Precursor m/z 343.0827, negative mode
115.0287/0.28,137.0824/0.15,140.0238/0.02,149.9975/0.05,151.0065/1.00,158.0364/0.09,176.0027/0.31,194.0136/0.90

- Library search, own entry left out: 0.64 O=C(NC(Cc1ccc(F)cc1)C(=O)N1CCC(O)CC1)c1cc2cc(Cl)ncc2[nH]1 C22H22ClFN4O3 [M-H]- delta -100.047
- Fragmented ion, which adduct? [M-H]-
- How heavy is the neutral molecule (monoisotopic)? 344.0901
- MolecularFormula: C14H13ClN8O
- Which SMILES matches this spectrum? O=C(NCc1nc(C2CC2)n[nH]1)c1ccc(-n2cnnn2)cc1Cl
- What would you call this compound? 2-chloro-N-[(3-cyclopropyl-1H-1,2,4-triazol-5-yl)methyl]-4-(1H-1,2,3,4-tetrazol-1-yl)benzamide
- Which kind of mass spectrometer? Bruker timsTOF Pro 2
- Energy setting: 40 eV
- CCS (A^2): 193.3
